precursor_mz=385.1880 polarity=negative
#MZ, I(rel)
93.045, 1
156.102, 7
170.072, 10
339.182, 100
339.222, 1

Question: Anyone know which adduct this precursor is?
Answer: [M+HCOO]-
Question: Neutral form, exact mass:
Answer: 340.1899
Question: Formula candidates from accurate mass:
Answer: C19H24N4O2 (-0.4 ppm), C11H28N6O4S (+1.5 ppm), C16H33FO2S2 (-2.4 ppm); 18 CHNOPSFCl formulas within 5 ppm
Question: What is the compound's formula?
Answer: C19H24N4O2
Question: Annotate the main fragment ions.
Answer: 339.182 C19H23N4O2-; 170.072 C10H8N3-
Question: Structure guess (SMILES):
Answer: O=C(COC1CCCCC1)N1CCc2[nH]cnc2C1c1cccnc1
Question: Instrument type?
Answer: Orbitrap ID-X
Question: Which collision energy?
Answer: 20% (normalized)
